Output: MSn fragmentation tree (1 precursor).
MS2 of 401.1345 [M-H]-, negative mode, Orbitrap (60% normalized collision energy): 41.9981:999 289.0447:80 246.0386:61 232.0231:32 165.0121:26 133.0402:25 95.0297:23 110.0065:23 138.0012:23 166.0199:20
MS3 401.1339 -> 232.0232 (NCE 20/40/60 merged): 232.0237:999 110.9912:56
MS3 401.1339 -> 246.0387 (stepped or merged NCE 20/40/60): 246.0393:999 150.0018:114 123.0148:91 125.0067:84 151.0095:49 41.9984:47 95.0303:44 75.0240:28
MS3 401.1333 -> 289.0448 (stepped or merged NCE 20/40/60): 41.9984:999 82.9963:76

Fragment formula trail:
C21H22FN2O3S- -(C7H12O)-> C14H10FN2O2S-
- Predicted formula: C21H23FN2O3S
- Compound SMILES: C1COCCC1C1CN(C(=O)c2sc(NC(=O)c3cccc(F)c3)cc2C)C1
